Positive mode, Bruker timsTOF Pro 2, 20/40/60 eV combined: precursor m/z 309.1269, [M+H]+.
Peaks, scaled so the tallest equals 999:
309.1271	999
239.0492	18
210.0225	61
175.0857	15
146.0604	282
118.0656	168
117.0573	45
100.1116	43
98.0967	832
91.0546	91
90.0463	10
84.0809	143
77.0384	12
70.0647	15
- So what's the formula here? C15H20N2O3S
- Which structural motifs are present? lactam; sulfonamide; benzene ring; piperidine
- In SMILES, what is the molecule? CC1CCN(S(=O)(=O)c2ccc3c(c2)C(=O)NCC3)CC1
